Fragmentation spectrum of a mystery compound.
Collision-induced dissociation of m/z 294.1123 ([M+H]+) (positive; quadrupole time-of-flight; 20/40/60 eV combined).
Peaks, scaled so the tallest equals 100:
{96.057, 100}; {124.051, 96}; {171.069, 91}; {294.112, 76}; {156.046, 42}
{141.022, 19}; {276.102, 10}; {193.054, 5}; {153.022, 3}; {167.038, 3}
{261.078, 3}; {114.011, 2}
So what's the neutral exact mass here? 293.1043. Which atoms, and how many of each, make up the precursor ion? C13H17ClN5O+. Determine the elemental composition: C13H16ClN5O. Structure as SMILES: CN(C)c1ccc(Cl)cc1NC(=O)CCc1nnc[nH]1.
